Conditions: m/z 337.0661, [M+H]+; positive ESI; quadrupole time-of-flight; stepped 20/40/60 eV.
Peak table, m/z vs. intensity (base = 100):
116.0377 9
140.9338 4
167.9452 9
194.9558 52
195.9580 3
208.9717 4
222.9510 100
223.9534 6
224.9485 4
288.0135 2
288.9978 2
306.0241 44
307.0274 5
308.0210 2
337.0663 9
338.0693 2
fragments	306.0241 C13H13BrN3O+, 222.9510 C8H4BrN2O+, 194.9558 C7H4BrN2+, 116.0377 C7H4N2+
formula	C14H17BrN4O
groups	amide, primary amine, benzene ring, imidazole, aryl bromide
smiles	CN(C(=O)c1cc(Br)cc2[nH]cnc12)C(CN)C1CC1
